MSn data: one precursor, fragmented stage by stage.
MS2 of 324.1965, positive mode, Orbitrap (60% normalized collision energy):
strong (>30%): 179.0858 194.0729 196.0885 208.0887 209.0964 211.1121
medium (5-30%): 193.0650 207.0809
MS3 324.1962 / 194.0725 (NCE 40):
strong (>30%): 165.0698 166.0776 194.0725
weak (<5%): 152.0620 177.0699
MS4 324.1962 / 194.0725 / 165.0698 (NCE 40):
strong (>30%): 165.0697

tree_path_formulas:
C21H26NO2+, minus C7H16NO gives C14H10O+, minus CHO gives C13H9+
Adduct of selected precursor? [M+H]+
What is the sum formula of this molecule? C21H25NO2
Which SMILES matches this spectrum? c12c(-c3ccc(OC)cc3)cccc1C(C)N(C(=O)CCC)CC2
Best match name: 1-[5-(4-METHOXYPHENYL)-1-METHYL-1,2,3,4-TETRAHYDROISOQUINOLIN-2-YL]BUTAN-1-ONE
